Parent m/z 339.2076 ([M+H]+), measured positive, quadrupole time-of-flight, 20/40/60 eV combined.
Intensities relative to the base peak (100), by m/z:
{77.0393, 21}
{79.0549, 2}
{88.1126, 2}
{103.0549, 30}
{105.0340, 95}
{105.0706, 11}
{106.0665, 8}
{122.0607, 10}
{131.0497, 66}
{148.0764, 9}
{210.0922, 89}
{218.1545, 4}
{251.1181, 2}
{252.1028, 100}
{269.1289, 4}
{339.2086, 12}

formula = C21H26N2O2
smiles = CCC(C)(C)NC(=O)CC(NC(=O)c1ccccc1)c1ccccc1
